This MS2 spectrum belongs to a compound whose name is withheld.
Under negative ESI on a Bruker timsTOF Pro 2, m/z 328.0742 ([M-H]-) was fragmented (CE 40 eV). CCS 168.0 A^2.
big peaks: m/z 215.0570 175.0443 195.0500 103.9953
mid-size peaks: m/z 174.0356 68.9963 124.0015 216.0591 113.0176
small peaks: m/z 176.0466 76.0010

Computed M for [M-H]-: 328.0742 + 1.0073 = 329.0815
Of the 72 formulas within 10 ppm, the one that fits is C14H14F3N3OS (+1.5 ppm, RDBE 8).
Annotated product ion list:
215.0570 C10H8F3NO-, loss of C4H5N2S
195.0500 C10H7F2NO-, loss of C4H6FN2S
175.0443 C10H6FNO-, loss of C4H7F2N2S
174.0356 C10H5FNO-, loss of C4H8F2N2S
124.0015 C3HF3NO-, loss of C11H12N2S
113.0176 C4H5N2S-, loss of C10H8F3NO
103.9953 C3F2NO-, loss of C11H13FN2S
68.9963 CF3-, loss of C13H13N3OS
Spectrum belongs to 3-{[(1-methyl-1H-imidazol-2-yl)sulfanyl]methyl}-N-(2,2,2-trifluoroethyl)benzamide (C14H14F3N3OS); structure given as Cn1ccnc1SCc1cccc(C(=O)NCC(F)(F)F)c1.
